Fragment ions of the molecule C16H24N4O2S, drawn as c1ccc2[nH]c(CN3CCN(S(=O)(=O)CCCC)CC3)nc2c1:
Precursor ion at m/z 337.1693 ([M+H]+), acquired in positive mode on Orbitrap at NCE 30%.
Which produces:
High (above 30% of base peak): m/z 131.0603	149.0595	219.1164	337.1689
Mid (5-30%): m/z 121.0281	133.0759	207.1163
Low (below 5%): m/z 166.0861	173.0381
